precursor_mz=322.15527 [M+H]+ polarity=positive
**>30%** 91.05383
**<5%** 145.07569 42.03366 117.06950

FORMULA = C19H19N3O2
SMILES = O=C(COCc1ccccc1)N1CC(n2cnc3ccccc32)C1
INSTRUMENT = Orbitrap ID-X
COLLISION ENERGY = NCE 45
